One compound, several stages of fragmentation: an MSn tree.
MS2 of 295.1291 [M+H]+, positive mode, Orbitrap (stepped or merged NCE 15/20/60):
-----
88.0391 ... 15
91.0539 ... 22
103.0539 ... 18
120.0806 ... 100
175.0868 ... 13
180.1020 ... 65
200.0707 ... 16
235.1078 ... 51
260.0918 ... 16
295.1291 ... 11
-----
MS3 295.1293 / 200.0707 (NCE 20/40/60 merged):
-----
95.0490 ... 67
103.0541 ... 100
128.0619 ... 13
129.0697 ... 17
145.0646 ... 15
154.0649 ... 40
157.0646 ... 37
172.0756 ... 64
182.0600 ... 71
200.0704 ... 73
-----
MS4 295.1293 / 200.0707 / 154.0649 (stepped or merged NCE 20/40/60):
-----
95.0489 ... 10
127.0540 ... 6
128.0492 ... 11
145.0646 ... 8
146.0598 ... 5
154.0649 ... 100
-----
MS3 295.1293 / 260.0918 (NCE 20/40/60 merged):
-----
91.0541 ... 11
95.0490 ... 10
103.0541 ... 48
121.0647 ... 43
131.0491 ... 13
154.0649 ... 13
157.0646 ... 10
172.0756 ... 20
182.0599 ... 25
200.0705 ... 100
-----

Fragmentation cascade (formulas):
C14H19N2O5+, minus C2H9NO3 gives C12H10NO2+, minus CH2O2 gives C11H8N+
C14H19N2O5+, minus H5NO gives C14H14NO4+
1. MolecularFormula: C14H18N2O5
2. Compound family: Amino acids, peptides, and analogues
3. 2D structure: COC(=O)C(Cc1ccccc1)NC(=O)C(N)CC(=O)O
4. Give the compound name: aspartame
